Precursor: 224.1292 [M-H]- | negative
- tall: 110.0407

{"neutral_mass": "225.1365", "candidate_formulas": "C12H19NO3 (-0.1 ppm), C10H21F2NS (+0.9 ppm), C7H20ClN5O (+3.7 ppm), C6H20N5O2P (+4.5 ppm)", "formula": "C12H19NO3", "precursor_ion": "C12H18NO3-", "rdbe": "4", "instrument": "Orbitrap ID-X", "collision_energy": "NCE 60%"}
